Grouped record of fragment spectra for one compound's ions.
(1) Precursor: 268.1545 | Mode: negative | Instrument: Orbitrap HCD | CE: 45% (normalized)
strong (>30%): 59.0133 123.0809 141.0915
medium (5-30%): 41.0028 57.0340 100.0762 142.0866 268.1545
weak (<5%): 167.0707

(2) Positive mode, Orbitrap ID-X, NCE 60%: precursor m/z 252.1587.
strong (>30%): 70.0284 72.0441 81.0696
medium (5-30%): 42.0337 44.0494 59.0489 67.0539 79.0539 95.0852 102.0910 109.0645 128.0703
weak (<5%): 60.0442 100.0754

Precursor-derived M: 269.1618 from 268.1545 as [M-H]-; 269.1620 from 252.1587 as [M+H-H2O]+.
Chemical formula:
C14H23NO4
Which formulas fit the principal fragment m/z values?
from the [M-H]- precursor, 141.0915 C8H13O2-, 123.0809 C8H11O-, 59.0133 C2H3O2-, 57.0340 C3H5O-, 41.0028 C2HO-
Structure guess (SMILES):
C1CCCC1(CC(=O)O)CC(=O)N1CCOCC1C
